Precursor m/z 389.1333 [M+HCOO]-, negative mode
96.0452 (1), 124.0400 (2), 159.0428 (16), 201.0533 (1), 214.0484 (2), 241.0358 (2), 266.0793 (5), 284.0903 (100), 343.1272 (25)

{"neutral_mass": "344.1348", "formula": "C16H19F3N2O3", "neutral_losses": "CH2O2 (formic acid from the adduct) to 343.1272", "smiles": "Cc1cc(C(F)(F)F)ccc1C(=O)N1CCCC(O)(CC(N)=O)C1", "instrument": "Bruker timsTOF Pro 2", "collision_energy": "stepped 20/40/60 eV", "ccs": "182.4"}
